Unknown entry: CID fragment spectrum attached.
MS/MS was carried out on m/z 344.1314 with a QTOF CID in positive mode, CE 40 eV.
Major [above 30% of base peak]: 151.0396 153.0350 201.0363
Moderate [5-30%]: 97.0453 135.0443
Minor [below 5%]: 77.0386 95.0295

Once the [M+H]+ adduct is accounted for, M = 344.1314 - 1.0073 = 343.1241 Da.
61 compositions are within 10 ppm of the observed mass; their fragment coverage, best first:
C17H15F2N5O -1.0 ppm, 100%
C16H19F2NO5 +2.9 ppm, 100%
C19H18FNO4 +6.2 ppm, 100%
Both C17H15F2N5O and C16H19F2NO5 rationalize the MS/MS pattern to the same extent, and the correct formula is C16H19F2NO5 (+2.9 ppm, RDBE 7).
Fragment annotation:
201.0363 C9H7F2O3+, loss of C7H13NO2
153.0350 C8H6FO2+, loss of C8H14FNO3
135.0443 C8H7O2+, loss of C8H13F2NO3; methylenedioxybenzyl or methoxybenzoyl
Observed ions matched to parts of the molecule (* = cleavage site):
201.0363 *Cc1cc2c(cc1OC(F)F)OCO2
135.0443 *Cc1cc2c(cc1*)OCO2
Compound: 1-{[6-(difluoromethoxy)-1,3-dioxaindan-5-yl]methyl}-5-methylpiperidine-3-carboxylic acid. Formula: C16H19F2NO5. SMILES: CC1CC(C(=O)O)CN(Cc2cc3c(cc2OC(F)F)OCO3)C1.
